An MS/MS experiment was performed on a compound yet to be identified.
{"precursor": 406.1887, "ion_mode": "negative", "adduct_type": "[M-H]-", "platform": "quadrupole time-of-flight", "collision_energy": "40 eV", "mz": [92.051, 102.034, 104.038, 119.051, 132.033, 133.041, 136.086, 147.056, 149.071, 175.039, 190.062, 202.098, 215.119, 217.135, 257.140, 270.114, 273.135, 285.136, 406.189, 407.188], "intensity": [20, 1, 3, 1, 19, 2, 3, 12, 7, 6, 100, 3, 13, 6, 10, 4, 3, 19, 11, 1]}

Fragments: 285.136 C15H17N4O2-, 257.140 C14H17N4O-, 217.135 C13H17N2O-, 215.119 C13H15N2O-, 190.062 C9H8N3O2-, 149.071 C8H9N2O-, 147.056 C8H7N2O-, 92.051 C6H6N-
Formula: C22H25N5O3
Groups: amide, methoxy, tertiary amine, aniline nitrogen, benzene ring, piperidine
Name: 2-(4-{[3-(3-methoxyphenyl)-1,2,4-oxadiazol-5-yl]amino}piperidin-1-yl)-N-phenylacetamide
Smiles: N1(CC(=O)Nc2ccccc2)CCC(Nc2nc(-c3cccc(OC)c3)no2)CC1
